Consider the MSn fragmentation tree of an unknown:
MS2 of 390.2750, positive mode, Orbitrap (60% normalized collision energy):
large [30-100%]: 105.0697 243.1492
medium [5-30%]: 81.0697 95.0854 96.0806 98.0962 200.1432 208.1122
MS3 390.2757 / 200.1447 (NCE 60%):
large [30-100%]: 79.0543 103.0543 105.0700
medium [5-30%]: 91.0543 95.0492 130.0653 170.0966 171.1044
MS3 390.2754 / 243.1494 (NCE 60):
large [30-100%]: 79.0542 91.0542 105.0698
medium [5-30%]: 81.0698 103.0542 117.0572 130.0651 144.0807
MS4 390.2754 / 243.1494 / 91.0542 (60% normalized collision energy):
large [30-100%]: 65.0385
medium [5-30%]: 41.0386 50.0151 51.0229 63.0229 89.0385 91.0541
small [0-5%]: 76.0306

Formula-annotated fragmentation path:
C22H36N3O3+, minus C8H18N2O3 gives C14H18N+
C22H36N3O3+, minus C7H17NO2 gives C15H19N2O+, minus C8H12N2O gives C7H7+
Q: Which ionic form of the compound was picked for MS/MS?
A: [M+H]+
Q: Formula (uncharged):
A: C22H35N3O3
Q: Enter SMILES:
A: CC1CC(CNC(=O)NCC2CCN(CC(O)c3ccccc3)CC2)CCO1
